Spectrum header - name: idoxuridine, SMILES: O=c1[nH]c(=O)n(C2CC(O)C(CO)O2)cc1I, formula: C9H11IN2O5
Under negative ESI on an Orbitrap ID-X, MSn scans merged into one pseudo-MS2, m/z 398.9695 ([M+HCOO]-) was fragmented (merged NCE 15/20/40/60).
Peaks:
abundant | 352.963	41.998
less abundant | 126.905
low abundance | 44.998
